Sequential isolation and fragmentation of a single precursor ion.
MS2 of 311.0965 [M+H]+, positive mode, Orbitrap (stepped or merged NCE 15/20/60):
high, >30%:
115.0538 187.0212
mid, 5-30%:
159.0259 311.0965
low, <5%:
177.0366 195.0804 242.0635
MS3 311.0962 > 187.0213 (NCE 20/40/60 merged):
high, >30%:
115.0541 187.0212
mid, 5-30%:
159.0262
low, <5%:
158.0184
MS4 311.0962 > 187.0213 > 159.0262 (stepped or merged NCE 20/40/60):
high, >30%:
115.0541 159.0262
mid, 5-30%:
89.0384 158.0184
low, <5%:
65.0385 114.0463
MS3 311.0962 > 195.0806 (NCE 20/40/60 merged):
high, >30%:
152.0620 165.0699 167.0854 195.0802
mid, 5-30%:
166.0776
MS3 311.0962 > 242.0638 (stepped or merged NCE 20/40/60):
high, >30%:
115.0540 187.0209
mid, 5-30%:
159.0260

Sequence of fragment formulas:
C16H15N4OS+ -(C5H8N4)-> C11H7OS+ -(CO)-> C10H7S+
C16H15N4OS+ -(C2H3N3)-> C14H12NOS+
1. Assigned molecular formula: C16H14N4OS
2. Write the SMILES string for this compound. c1cnnn1C1CN(C(=O)c2ccc(-c3cccs3)cc2)C1
